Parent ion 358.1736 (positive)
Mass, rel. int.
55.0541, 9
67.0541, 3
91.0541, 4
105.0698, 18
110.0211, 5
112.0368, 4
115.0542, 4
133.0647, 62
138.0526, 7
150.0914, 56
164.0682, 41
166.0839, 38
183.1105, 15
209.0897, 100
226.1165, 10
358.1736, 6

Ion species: [M+H]+
Candidate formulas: C17H22F3N3O2 (-0.2 ppm), C12H28FN5O2S2 (-1.5 ppm), C14H24ClN7O2 (-4.7 ppm); 28 CHNOPSFCl formulas within 5 ppm
Which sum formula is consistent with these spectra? C17H22F3N3O2
Which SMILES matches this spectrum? O=C(NCC1CCN(CC(F)(F)F)C1)NC1c2ccccc2CC1O
Instrument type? Orbitrap ID-X
Which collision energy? merged NCE 20/30/60
